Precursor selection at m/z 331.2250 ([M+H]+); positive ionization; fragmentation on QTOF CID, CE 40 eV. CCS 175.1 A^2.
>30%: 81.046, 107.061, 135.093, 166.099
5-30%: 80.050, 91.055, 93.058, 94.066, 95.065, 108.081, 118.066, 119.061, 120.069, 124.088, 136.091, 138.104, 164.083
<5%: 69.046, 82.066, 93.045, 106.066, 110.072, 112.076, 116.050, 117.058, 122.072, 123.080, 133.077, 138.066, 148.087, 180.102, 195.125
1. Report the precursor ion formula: C17H27N6O+
2. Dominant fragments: 166.099 C8H12N3O+, 164.083 C8H10N3O+, 135.093 C8H11N2+, 124.088 C6H10N3+, 108.081 C7H10N+, 107.061 C6H7N2+, 94.066 C6H8N+, 81.046 C4H5N2+
3. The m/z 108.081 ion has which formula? C7H10N+
4. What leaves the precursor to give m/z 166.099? C9H15N3
5. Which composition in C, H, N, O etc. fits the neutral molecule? C17H26N6O
6. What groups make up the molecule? tertiary amine; pyrazole
7. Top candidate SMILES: Cc1n[nH]c(C2CCOC2CN(C)Cc2ccnn2CC2CC2)n1
